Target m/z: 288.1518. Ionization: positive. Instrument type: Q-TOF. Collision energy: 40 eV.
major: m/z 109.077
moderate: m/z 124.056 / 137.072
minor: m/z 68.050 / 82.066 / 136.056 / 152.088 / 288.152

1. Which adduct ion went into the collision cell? [M+H]+
2. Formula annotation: C16H18FN3O
3. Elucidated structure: Cc1nn(C)cc1CC(=O)N1CCCc2c(F)cccc21
